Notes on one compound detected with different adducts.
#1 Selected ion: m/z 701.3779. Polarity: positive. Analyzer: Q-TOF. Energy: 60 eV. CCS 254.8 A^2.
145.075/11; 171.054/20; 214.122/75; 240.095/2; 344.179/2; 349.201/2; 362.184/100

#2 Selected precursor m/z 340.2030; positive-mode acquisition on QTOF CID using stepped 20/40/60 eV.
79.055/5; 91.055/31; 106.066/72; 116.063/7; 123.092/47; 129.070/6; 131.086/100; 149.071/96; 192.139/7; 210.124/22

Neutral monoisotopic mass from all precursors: 339.1943 from 701.3779 as [2M+Na]+, 339.1957 from 340.2030 as [M+H]+.
Formula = C20H25N3O2
Fragments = from the [M+H]+ precursor, 149.071 C8H9N2O+, 131.086 C10H11+, 123.092 C7H11N2+, 106.066 C7H8N+, 91.055 C7H7+
Smiles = Cc1cccnc1CNC(=O)N(CCO)C1CCCc2ccccc21
